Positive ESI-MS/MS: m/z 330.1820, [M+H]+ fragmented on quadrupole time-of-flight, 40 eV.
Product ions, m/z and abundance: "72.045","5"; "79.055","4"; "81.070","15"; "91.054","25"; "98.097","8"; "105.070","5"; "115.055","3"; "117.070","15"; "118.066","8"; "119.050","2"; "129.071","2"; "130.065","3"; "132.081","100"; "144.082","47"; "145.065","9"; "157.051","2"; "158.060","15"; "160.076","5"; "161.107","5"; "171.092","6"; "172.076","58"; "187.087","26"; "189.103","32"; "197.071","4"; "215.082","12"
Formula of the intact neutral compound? C18H23N3O3. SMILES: Cc1ccc(-c2cc(CNC(=O)NC3CCC(O)CC3)on2)cc1.
